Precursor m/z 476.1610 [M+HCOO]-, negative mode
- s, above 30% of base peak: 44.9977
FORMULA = C20H25N5O4S
SMILES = COc1ccc(N2CCN(C(=O)c3ccc(S(=O)(=O)N4CCCC4)cc3)CC2)nn1
INSTRUMENT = Orbitrap ID-X
COLLISION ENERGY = NCE 15
